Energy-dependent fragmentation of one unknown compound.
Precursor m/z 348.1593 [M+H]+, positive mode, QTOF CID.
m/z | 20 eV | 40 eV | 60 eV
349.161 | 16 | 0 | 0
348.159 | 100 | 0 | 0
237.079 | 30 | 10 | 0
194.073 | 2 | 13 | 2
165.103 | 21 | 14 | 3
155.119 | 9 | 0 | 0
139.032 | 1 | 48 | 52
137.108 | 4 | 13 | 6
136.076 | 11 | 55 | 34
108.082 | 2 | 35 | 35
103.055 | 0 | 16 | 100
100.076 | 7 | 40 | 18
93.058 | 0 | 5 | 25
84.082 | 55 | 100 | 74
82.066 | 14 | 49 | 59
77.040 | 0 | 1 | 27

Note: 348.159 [C17H23ClN5O+] is the top peak at low CE, replaced by 103.055 [C8H7+] once the energy is high.
FRAGMENTS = 139.032 C8H8Cl+, 103.055 C8H7+, 84.082 C5H10N+, 82.066 C5H8N+, 77.040 C6H5+
FORMULA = C17H22ClN5O
SMILES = Cc1c(C(=O)NCCc2cccc(Cl)c2)nnn1C1CCNCC1
